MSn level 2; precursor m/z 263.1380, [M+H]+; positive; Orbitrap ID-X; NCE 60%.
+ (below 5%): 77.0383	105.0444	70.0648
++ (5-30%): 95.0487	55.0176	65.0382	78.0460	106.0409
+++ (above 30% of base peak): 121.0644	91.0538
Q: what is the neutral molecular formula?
C14H18N2O3
Write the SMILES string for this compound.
c1ccc(CNC(=O)C2CCC(=O)NC2)cc1OC
